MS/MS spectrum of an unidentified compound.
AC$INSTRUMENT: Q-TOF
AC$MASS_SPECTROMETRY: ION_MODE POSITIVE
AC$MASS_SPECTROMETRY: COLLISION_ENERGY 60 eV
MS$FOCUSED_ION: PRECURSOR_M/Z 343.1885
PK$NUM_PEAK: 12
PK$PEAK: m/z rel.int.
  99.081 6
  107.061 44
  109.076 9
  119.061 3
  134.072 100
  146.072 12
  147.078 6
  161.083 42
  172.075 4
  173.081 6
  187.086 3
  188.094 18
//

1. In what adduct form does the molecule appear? [M+H]+
2. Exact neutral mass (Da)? 342.1804
3. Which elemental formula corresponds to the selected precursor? C17H23N6O2+
4. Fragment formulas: 188.094 C9H10N5+, 146.072 C8H8N3+, 134.072 C7H8N3+
5. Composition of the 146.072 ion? C8H8N3+
6. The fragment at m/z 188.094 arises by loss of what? C8H13NO2
7. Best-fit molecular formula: C17H22N6O2
8. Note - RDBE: 10
9. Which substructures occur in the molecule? amide; pyrazole; pyrimidine
10. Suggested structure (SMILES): Cc1cc(C)n2ncc(-c3noc(CNC(=O)CC(C)(C)C)n3)c2n1
